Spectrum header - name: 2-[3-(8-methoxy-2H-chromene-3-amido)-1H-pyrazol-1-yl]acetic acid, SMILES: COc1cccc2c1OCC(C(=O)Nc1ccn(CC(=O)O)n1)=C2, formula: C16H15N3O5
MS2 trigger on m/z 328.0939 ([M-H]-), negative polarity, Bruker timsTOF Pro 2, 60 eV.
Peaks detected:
94.0291:26 94.0402:22 108.0219:56 117.0346:33 118.0422:50 119.0253:26 121.0410:51 145.0294:148 146.0379:999 161.0609:33 184.0404:27 225.0309:21
